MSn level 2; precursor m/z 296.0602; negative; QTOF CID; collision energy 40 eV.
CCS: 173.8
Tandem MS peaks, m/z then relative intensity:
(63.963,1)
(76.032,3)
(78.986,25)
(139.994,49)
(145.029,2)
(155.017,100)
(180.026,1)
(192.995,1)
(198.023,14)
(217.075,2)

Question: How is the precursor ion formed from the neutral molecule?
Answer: [M-H]-
Question: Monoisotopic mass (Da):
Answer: 297.0671
Question: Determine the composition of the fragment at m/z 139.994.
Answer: C6H4O2S-
Question: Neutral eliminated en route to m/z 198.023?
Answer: C5H6O2
Question: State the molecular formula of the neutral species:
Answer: C13H15NO5S
Question: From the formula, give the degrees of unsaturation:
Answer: 7
Question: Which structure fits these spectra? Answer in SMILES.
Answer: O=C(NCC1(C(=O)O)CC1)c1ccc(S(C)(=O)=O)cc1
